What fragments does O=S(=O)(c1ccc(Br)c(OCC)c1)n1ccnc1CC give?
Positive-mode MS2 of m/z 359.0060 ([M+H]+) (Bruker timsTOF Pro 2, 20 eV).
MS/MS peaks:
Ion m/z = 186.9394 188.9367 198.9780 214.9705 226.9834 228.9791 234.9082 262.9386 266.9289 359.0077
Height = 2 4 8 8 3 5 3 100 2 55
ann = - - - - - - [C6H4BrO3S+] [C8H8BrO3S+] - [C13H16BrN2O3S+]
